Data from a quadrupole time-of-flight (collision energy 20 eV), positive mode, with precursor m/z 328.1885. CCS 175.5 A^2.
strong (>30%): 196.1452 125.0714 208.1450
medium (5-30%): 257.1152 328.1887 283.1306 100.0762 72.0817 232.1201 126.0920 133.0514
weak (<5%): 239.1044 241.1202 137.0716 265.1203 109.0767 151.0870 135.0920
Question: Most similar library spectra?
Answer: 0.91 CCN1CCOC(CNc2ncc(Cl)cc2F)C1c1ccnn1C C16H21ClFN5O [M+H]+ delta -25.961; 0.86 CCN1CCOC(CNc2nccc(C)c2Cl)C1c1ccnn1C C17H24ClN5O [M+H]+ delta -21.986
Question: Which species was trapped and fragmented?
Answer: [M+H]+
Question: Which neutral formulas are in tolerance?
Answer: C14H30ClNO5 (-0.1 ppm), C16H21N7O (+1.4 ppm), C10H23F2N7O3 (-5.6 ppm), C14H31Cl2N3O (-9.8 ppm); 31 CHNOPSFCl formulas within 10 ppm
Question: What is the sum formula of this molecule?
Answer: C16H21N7O
Question: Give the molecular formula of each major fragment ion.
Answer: 283.1306 C14H15N6O+, 257.1152 C12H13N6O+, 232.1201 C11H14N5O+, 208.1450 C11H18N3O+, 196.1452 C10H18N3O+, 125.0714 C6H9N2O+, 100.0762 C5H10NO+, 72.0817 C4H10N+
Question: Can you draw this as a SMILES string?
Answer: CCN1CCOC(CNc2nccc(C#N)n2)C1c1ccnn1C
